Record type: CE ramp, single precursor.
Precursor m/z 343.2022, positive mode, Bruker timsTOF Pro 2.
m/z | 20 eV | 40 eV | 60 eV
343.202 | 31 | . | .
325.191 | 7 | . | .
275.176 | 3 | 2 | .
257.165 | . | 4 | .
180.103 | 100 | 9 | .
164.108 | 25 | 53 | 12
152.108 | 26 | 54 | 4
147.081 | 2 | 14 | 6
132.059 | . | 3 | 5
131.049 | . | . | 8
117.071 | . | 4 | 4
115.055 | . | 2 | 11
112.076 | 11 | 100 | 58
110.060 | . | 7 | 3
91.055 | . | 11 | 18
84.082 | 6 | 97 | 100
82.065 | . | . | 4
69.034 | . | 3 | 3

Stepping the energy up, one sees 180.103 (C10H14NO2+) lose its lead to 84.082 (C5H10N+).
Adduct	[M+H]+
Fragments	180.103 C10H14NO2+; 164.108 C10H14NO+; 152.108 C9H14NO+; 147.081 C10H11O+; 115.055 C9H7+; 112.076 C6H10NO+; 91.055 C7H7+; 84.082 C5H10N+
Formula	C20H26N2O3
Smiles	C1CCC(C(=O)NC2(c3cccc(OC)c3)CC2)CN1C(=O)C1CC1
